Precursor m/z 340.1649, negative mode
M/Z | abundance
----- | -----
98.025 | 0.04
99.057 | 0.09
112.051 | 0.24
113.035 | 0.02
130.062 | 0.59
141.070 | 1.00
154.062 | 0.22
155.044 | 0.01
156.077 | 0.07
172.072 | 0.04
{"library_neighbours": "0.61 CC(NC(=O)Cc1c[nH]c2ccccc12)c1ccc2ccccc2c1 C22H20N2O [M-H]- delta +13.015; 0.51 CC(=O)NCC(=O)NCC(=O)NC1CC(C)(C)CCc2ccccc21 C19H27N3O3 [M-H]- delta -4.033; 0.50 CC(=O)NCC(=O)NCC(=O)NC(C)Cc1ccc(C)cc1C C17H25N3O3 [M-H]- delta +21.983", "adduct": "[M-H]-", "candidate_formulas": "C14H32ClN3S2 (-1.3 ppm), C15H27N5S2 (+4.1 ppm), C19H23N3O3 (-5.2 ppm), C20H21F2N3 (+5.3 ppm); 39 CHNOPSFCl formulas within 10 ppm", "formula": "C19H23N3O3", "fragments": "172.072 C6H10N3O3-, 156.077 C6H10N3O2-, 154.062 C6H8N3O2-, 141.070 C11H9-, 130.062 C4H8N3O2-, 112.051 C4H6N3O-, 99.057 C4H7N2O-, 98.025 C4H4NO2-", "smiles": "CC(=O)NCC(=O)NCC(=O)NC(C)Cc1ccc2ccccc2c1", "instrument": "Bruker timsTOF Pro 2", "collision_energy": "40 eV", "ccs": "193.7"}
